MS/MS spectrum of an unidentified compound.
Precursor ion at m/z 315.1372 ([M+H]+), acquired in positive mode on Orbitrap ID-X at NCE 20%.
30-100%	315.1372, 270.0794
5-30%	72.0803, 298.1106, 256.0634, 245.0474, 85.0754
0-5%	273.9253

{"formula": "C14H22N2O4S", "groups": "ester; primary amine; sulfonamide; benzene ring", "smiles": "CCOC(=O)Cc1cccc(S(=O)(=O)NC(C)CCN)c1"}
